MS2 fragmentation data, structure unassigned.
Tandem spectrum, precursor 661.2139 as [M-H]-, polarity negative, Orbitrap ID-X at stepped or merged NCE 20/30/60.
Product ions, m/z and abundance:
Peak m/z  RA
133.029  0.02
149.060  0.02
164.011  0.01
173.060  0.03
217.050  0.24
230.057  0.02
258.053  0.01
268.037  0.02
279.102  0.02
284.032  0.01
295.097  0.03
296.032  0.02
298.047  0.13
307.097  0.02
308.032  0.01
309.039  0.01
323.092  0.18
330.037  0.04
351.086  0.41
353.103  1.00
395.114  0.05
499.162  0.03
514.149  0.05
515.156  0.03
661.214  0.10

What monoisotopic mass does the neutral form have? 662.2211. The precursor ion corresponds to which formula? C32H37O15-. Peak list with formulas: 353.103 C20H17O6-; 351.086 C20H15O6-; 323.092 C19H15O5-. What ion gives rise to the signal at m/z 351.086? C20H15O6-. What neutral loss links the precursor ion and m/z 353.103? C12H20O9. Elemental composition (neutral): C32H38O15. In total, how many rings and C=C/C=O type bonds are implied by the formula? 14. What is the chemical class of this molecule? Phenylpropanoids and polyketides / Flavonoids. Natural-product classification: Shikimates and Phenylpropanoids; Flavonoids; Flavonols. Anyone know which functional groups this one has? phenol; alcohol; glycoside; benzene ring; prenyl. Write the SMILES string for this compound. CC(C)=CCc1c(OC2OC(CO)C(O)C(O)C2O)cc(O)c2c(=O)c(OC3OC(C)C(O)C(O)C3O)c(-c3ccc(O)cc3)oc12. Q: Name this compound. Epimedoside A. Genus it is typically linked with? Epimedium.
